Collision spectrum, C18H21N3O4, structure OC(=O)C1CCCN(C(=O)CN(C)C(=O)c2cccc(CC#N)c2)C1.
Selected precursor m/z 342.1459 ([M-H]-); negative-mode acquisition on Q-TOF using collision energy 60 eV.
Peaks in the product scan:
97.004 / 14; 98.013 / 3; 111.020 / 2 [C4H3N2O2-]; 115.042 / 14; 116.050 / 65 [C8H6N-]; 128.072 / 100 [C6H10NO2-]; 141.045 / 7 [C9H5N2-]; 144.044 / 4 [C9H6NO-]; 145.053 / 3 [C9H7NO-]; 166.074 / 62 [C8H10N2O2-]; 169.041 / 4 [C10H5N2O-]; 171.055 / 2 [C10H7N2O-]; 172.064 / 6; 197.035 / 17 [C11H5N2O2-]; 198.044 / 21 [C11H6N2O2-]; 213.066 / 3 [C12H9N2O2-]
CCS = 177.3
